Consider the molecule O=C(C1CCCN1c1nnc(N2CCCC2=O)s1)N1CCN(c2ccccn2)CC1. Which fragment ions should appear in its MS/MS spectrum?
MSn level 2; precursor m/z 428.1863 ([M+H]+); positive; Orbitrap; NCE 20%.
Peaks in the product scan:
[169.0318, 5]; [224.0739, 13]; [237.0805, 58] (C10H13N4OS+); [265.0754, 100] (C11H13N4O2S+); [350.1053, 5]
[428.1861, 13] (C20H26N7O2S+)
